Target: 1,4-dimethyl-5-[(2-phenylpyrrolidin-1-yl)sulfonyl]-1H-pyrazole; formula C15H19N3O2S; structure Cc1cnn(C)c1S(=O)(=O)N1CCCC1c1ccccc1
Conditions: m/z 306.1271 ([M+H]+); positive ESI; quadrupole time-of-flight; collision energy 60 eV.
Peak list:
peak_mz <- c(77.0389, 91.0548, 95.0610, 96.0688, 97.0764, 103.0549, 111.0564, 115.0549, 116.0627, 117.0709, 118.0655, 127.0549, 128.0623, 129.0708, 131.0867)
I <- c(4, 100, 14, 3, 15, 4, 2, 32, 27, 5, 3, 7, 13, 13, 5)
ann <- c("C6H5+", "C7H7+", "C5H7N2+", "C5H8N2+", "C5H9N2+", "C8H7+", NA, "C9H7+", "C9H8+", "C9H9+", "C8H8N+", "C10H7+", "C10H8+", "C10H9+", "C10H11+")
